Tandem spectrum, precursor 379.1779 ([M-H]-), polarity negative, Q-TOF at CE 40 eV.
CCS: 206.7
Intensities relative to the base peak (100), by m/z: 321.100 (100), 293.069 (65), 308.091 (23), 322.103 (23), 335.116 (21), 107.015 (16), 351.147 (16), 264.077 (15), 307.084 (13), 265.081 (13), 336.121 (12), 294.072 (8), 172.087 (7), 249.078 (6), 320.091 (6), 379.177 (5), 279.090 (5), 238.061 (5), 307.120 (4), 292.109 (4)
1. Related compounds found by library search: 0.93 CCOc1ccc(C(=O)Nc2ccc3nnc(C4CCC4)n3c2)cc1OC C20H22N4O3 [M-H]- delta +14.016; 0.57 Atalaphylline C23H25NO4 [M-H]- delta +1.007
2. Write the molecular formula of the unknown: C21H24N4O3
3. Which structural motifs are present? amide; methoxy; benzene ring; pyridine
4. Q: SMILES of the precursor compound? COc1cc(C(=O)Nc2ccc3nnc(C4CCC4)n3c2)ccc1OC(C)C
5. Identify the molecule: N-{3-cyclobutyl-[1,2,4]triazolo[4,3-a]pyridin-6-yl}-3-methoxy-4-(propan-2-yloxy)benzamide
